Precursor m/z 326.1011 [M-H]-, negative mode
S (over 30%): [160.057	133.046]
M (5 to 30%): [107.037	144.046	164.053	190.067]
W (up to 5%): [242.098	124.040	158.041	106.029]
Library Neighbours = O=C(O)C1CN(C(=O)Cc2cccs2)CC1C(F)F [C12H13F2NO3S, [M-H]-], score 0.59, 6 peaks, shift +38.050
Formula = C16H16F3NO3
Fragments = 160.057 C10H7FN-, 133.046 C9H6F-, 107.037 C6H5NO-
Smiles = O=C(O)C1CN(C(=O)C2CCc3cc(F)ccc32)CC1C(F)F
Instrument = Bruker timsTOF Pro 2
Collision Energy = 40 eV
Ccs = 175.6
